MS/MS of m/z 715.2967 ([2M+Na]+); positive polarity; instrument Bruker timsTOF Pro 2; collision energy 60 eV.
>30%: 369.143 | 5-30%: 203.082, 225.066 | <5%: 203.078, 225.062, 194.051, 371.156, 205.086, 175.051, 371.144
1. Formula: C18H22N2O5
2. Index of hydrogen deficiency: 9
3. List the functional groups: ester, benzene ring, pyrimidine
4. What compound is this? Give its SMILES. c1cccc2[nH]c(=O)n(CCCOC(=O)C3(C)CCOCC3)c(=O)c12
